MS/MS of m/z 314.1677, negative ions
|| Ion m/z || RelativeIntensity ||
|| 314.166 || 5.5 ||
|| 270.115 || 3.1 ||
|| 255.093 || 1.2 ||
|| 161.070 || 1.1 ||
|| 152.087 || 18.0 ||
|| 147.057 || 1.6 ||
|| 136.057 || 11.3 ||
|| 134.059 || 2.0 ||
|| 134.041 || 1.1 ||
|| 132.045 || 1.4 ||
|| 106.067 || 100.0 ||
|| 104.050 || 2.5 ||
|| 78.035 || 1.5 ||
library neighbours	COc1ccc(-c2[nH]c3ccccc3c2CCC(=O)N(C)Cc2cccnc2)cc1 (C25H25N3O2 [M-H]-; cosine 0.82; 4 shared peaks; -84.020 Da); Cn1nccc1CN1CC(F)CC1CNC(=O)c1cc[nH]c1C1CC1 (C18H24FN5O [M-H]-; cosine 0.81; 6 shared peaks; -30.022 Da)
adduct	[M-H]-
candidate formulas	C18H22FN3O (+0.9 ppm), C8H23F2N9S (-4.9 ppm), C11H19F2N9 (+5.8 ppm); 23 CHNOPSFCl formulas within 10 ppm
formula	C18H22FN3O
smiles	CN(C)Cc1ccc(CNC(=O)c2[nH]ccc2C2CC2)cc1F
instrument	Bruker timsTOF Pro 2
collision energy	40 eV
ccs	188.0
